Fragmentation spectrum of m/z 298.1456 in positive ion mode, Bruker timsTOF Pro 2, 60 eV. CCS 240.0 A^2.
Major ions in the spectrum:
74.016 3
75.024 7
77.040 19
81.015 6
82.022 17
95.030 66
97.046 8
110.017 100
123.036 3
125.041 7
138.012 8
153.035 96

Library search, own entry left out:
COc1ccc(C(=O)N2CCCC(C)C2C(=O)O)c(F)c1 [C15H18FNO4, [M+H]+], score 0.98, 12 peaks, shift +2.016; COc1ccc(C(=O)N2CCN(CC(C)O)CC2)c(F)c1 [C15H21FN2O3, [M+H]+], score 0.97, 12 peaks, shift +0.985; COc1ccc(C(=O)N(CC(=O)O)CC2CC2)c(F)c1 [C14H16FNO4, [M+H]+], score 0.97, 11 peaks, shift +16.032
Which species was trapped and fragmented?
[M+H]+
Candidate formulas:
C8H20FN7O2S (0.0 ppm), C15H20FNO4 (+2.3 ppm), C13H25F2NS2 (-4.5 ppm); 25 CHNOPSFCl formulas within 10 ppm
What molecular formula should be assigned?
C15H20FNO4
Exercise: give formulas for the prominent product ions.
153.035 C8H6FO2+, 138.012 C7H3FO2+, 110.017 C6H3FO+, 95.030 C6H4F+, 82.022 C5H3F+
Functional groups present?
carboxylic acid, amide, methoxy, benzene ring, aryl fluoride
Candidate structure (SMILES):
COc1ccc(C(=O)N(CC(=O)O)CC(C)(C)C)c(F)c1
